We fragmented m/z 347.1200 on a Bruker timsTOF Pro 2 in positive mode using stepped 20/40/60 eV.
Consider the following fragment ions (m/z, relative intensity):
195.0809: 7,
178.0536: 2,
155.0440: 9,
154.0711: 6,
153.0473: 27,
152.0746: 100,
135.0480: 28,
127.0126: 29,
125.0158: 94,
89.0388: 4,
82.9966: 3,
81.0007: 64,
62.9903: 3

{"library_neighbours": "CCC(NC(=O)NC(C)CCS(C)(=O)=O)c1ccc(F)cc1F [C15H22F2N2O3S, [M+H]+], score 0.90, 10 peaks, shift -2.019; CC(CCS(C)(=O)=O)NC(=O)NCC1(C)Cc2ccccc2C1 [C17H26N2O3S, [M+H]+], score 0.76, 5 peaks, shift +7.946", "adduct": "[M+H]+", "neutral_mass": "346.1118", "formula": "C15H23ClN2O3S", "groups": "sulfone; urea; benzene ring; aryl chloride", "smiles": "CCC(NC(=O)NC(C)CCS(C)(=O)=O)c1ccc(Cl)cc1"}
